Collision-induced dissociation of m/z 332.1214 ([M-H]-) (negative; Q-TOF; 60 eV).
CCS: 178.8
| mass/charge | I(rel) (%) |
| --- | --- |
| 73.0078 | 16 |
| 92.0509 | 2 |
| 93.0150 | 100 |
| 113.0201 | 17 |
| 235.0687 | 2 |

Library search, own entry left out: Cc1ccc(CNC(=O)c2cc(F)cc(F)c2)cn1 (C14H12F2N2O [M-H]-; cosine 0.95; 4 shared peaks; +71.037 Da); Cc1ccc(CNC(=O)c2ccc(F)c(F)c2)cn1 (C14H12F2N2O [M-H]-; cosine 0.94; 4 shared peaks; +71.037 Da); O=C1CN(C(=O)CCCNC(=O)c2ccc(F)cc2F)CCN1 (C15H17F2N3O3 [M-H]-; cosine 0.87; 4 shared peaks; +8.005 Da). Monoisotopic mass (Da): 333.1289. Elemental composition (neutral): C17H17F2N3O2. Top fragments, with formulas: 113.0201 C6H3F2-; 93.0150 C6H2F-; 73.0078 C6H-. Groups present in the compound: amide, tertiary amine, benzene ring, aryl fluoride. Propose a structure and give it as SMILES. CN(C)Cc1ccc(C(N)=O)cc1NC(=O)c1cc(F)ccc1F.
